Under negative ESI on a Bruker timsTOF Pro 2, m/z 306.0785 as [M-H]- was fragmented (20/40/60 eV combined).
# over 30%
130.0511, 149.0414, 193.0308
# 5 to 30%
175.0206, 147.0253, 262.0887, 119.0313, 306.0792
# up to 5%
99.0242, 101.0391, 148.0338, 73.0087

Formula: C15H14FNO5
Translate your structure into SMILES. O=C(O)C1COCCN1C(=O)Cc1coc2cc(F)ccc12
Proper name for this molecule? 4-[2-(6-fluoro-1-benzofuran-3-yl)acetyl]morpholine-3-carboxylic acid
